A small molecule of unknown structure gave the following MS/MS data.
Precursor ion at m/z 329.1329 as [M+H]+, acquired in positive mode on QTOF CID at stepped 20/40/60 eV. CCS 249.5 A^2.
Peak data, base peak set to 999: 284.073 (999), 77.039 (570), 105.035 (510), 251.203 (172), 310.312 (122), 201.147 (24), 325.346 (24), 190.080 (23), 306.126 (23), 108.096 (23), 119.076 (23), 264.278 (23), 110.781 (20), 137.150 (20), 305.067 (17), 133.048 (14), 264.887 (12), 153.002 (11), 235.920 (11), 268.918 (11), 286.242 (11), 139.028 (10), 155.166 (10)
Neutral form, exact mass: 328.1245
What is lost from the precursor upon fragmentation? C2H7N (dimethylamine or ethylamine) to 284.073
What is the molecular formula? C18H20N2O2S
Sum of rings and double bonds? 10
SMILES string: CCNC(=O)c1c(NC(=O)c2ccccc2)sc2c1CCCC2
